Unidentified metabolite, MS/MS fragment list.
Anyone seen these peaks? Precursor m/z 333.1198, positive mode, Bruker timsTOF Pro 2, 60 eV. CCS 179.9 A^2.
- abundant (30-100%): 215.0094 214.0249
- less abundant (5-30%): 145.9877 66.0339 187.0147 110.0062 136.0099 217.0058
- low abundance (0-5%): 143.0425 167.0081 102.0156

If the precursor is [M+H]+, then M = 333.1198 - 1.0073 = 332.1125 Da.
Got 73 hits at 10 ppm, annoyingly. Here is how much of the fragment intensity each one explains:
C14H22FN2O2PS +0.5 ppm, 84%
C8H22ClN6O4P -1.0 ppm, 88%
C15H16N4O5 +1.4 ppm, 79%
C13H18F2N4O2S +2.0 ppm, 97%
C12H17FN4O6 -2.1 ppm, 78%
Going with C13H18F2N4O2S here - most fragments fit it, +2.0 ppm off, RDBE 6.
Subformula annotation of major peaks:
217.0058 C10H5N2O2S+, loss of C3H14F2N2
215.0094 C8H5F2N2OS+, loss of C5H14N2O
214.0249 C8H6F2N3S+, loss of C5H13NO2
187.0147 C7H5F2N2S+, loss of C6H14N2O2
66.0339 C4H4N+, loss of C9H15F2N3O2S
The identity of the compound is CN(C)CC(CO)NC(=O)c1cc2c(C(F)F)nn(C)c2s1, formula C13H18F2N4O2S.
